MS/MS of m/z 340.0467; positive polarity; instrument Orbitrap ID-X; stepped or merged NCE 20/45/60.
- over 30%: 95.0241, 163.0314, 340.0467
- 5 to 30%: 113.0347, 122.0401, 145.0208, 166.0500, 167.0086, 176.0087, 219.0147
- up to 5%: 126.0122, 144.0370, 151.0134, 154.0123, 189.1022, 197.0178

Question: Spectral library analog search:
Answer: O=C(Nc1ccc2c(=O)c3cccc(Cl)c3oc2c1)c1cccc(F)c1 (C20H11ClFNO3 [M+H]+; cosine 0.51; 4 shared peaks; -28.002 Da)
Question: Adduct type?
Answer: [M+H]+
Question: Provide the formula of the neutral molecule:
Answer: C13H8F3N5OS
Question: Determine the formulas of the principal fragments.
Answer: 145.0208 C5H3F2N2O+, 95.0241 C4H3N2O+
Question: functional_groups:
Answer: amide; benzene ring; pyrazole; aryl fluoride
Question: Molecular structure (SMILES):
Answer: n1c(C(=O)Nc2nc(-c3ccc(F)cc3)ns2)ccn1C(F)F
